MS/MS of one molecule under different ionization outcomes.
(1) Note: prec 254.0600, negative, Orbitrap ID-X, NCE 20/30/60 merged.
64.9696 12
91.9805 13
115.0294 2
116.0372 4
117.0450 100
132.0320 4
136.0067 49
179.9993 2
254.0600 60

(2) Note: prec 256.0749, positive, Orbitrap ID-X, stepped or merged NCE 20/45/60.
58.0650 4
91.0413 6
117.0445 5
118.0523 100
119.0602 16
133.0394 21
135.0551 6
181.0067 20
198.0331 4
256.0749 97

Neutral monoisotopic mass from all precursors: 255.0673 from 254.0600 as [M-H]-, 255.0676 from 256.0749 as [M+H]+.
Question: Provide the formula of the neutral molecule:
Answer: C10H13N3O3S
Question: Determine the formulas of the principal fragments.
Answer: from the [M-H]- precursor, 136.0067 C3H6NO3S-, 117.0450 C7H5N2-, 116.0372 C7H4N2-, 91.9805 CH2NO2S-, 64.9696 HO2S-
Question: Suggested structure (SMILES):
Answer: CC(O)CNS(=O)(=O)c1c[nH]c2ncccc12
